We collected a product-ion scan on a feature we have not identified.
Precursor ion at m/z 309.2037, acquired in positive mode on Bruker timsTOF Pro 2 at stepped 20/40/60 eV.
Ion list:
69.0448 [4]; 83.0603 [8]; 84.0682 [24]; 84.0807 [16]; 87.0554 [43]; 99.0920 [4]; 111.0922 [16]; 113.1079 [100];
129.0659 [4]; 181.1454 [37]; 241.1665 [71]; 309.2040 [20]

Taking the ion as [M+H]+, the neutral mass is 309.2037 - 1.0073 = 308.1964 Da.
Taking C14H24N6O2 from the 18 candidates at 10 ppm (+1.1 ppm error, RDBE 6).
Can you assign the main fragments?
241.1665 C11H21N4O2+, loss of C3H4N2
181.1454 C9H17N4+, loss of C5H8N2O2
113.1079 C6H13N2+, loss of C8H12N4O2
87.0554 C3H7N2O+, loss of C11H18N4O
84.0682 C4H8N2+, loss of C10H17N4O2
Q: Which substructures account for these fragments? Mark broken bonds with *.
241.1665 *C1CN(C(=O)NCCNC(C)=O)CCN1CC
181.1454 *N1CCN(CC)C(c2ncc[nH]2)C1
113.1079 *C1CN(*)CCN1CC
Formula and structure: C14H24N6O2; O=C(C)NCCNC(=O)N1CCN(CC)C(c2ncc[nH]2)C1
Stereochemical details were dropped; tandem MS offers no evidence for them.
